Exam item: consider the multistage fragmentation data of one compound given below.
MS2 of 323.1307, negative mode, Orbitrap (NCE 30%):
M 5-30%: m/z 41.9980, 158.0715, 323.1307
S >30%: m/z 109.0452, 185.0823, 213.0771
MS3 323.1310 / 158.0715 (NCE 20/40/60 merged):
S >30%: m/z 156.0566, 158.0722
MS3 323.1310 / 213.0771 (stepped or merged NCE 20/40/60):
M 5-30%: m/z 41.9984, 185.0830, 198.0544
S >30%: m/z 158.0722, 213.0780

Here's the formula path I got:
C18H16FN4O-, minus C9H8FNO gives C9H8N3-
C18H16FN4O-, minus C7H7F gives C11H9N4O-
Q: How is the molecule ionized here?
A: [M-H]-
Q: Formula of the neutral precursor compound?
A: C18H17FN4O
Q: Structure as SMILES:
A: Cn1nccc1-c1cncc(CNC(=O)Cc2ccc(F)cc2)c1
